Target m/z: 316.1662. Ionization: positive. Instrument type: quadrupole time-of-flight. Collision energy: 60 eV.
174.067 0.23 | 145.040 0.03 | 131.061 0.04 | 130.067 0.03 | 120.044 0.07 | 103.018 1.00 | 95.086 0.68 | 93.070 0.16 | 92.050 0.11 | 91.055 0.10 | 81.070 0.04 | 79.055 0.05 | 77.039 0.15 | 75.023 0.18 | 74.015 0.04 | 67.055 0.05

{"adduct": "[M+H]+", "candidate_formulas": "C17H21N3O3 (+2.0 ppm), C16H26ClNO3 (-3.8 ppm), C10H26N3O6P (+9.5 ppm); 34 CHNOPSFCl formulas within 10 ppm", "formula": "C17H21N3O3", "fragments": "174.067 C9H8N3O+, 103.018 C7H3O+, 95.086 C7H11+, 93.070 C7H9+, 75.023 C6H3+", "diagnostic_ions": "77.039 = phenyl", "groups": "amide, methoxy, benzene ring", "smiles": "c1cc(C(N)=O)ccc1-c1noc(C2(CCOC)CCCC2)n1"}
